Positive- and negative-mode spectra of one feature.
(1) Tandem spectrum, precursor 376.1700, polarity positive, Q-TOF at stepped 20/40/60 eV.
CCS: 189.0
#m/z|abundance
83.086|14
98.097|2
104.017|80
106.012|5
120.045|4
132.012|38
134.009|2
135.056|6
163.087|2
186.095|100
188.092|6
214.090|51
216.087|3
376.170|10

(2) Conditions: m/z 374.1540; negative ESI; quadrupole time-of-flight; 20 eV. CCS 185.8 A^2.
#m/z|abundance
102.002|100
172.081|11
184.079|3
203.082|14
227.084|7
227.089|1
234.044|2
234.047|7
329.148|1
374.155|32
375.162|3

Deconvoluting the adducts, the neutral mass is 375.1627 from 376.1700 as [M+H]+; 375.1613 from 374.1540 as [M-H]-.
{"formula": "C19H25N3O3S", "fragments": "from the [M-H]- precursor, 234.047 C11H10N2O2S-, 203.082 C11H11N2O2-, 184.079 C9H14NOS-, 172.081 C8H14NOS-, 102.002 C3H4NOS-", "smiles": "CCOc1ccccc1-c1noc(CSCC(=O)NC2CCCCC2)n1"}
